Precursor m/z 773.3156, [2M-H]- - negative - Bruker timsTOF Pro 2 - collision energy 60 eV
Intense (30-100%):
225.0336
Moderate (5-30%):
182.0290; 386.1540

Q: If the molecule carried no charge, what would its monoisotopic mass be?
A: 387.1617
Q: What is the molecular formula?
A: C20H25N3O3S
Q: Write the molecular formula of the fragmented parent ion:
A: C40H49N6O6S2-
Q: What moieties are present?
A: sulfonamide, urea, benzene ring, piperidine
Q: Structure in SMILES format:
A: CC(NC(=O)N1CCC(c2ccccc2)CC1)c1cccc(S(N)(=O)=O)c1
